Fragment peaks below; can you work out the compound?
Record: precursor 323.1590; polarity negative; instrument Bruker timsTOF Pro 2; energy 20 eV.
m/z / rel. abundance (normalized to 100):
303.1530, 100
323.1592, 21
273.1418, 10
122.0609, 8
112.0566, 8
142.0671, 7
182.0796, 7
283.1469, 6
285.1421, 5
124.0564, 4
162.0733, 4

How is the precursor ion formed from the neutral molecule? [M-H]-
Theoretical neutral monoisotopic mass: 324.1661
Parent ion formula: C14H22F3N2O3-
For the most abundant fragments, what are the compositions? 303.1530 C14H21F2N2O3-, 273.1418 C13H19F2N2O2-, 122.0609 C7H8NO-
Write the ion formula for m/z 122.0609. C7H8NO-
NEUTRAL_LOSSES: FH (hydrogen fluoride) to 303.1530
Formula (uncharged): C14H23F3N2O3
Degrees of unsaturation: 3
What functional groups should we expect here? alcohol; urea; piperidine; trifluoromethyl
Top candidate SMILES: O=C(NC1CCOC1CC)N1CCC(C(F)(F)F)C(CO)C1
What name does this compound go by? rac-N-[(2R,3S)-2-ethyloxolan-3-yl]-3-(hydroxymethyl)-4-(trifluoromethyl)piperidine-1-carboxamide
